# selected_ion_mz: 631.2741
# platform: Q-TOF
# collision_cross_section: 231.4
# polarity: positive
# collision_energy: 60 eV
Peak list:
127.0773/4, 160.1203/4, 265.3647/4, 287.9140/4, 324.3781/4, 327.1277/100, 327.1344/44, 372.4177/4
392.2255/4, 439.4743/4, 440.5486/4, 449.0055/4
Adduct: [2M+Na]+
Formula: C16H20N2O4
Smiles: O=C(Cc1cccc(C(=O)O)c1)NCC(=O)N1CCCCC1
Name: 3-({[2-oxo-2-(piperidin-1-yl)ethyl]carbamoyl}methyl)benzoic acid
